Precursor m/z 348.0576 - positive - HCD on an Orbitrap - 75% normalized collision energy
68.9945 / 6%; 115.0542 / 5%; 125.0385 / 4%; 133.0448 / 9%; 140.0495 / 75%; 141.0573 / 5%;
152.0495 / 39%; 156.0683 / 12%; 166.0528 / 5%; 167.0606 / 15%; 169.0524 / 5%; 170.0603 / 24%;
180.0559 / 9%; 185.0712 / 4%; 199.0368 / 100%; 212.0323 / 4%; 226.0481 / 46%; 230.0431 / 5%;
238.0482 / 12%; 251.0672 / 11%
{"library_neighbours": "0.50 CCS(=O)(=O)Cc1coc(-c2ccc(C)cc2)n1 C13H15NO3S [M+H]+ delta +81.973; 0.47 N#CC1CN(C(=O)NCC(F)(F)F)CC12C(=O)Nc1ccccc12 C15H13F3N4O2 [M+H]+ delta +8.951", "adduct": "[M+H]+", "candidate_formulas": "C12H15FN3O4PS (-0.5 ppm), C14H7F6N3O (+2.9 ppm), C10H16ClF2N3O4S (-4.3 ppm), C11H14N3O8P (-4.4 ppm); 58 CHNOPSFCl formulas within 5 ppm", "formula": "C14H7F6N3O", "fragments": "251.0672 C12H8F3N3+, 180.0559 C11H6N3+, 68.9945 CF3+", "class": "Phenylpyridines", "smiles": "FC(F)(F)Oc1ccc(-c2ccc3nnc(C(F)(F)F)n3c2)cc1"}
